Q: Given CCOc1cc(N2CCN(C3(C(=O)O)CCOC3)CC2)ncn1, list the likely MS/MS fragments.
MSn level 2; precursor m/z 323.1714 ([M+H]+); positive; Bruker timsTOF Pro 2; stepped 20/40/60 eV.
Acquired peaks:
strong (>30%): 181.1093 323.1734
medium (5-30%): 138.0675 164.0828 209.1408 249.1356 295.1417
weak (<5%): 111.0567 137.0714 166.0983
CCS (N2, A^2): 179.8
